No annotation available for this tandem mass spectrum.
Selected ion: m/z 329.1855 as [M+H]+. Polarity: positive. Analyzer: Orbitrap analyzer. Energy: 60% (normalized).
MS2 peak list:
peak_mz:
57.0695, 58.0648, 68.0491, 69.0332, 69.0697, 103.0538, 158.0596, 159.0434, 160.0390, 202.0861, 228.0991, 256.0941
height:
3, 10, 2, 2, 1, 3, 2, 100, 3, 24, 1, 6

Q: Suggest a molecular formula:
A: C19H24N2O3
Q: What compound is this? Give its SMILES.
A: CCN1CCC2(CC1)OCCN2C(=O)c1oc2ccccc2c1C
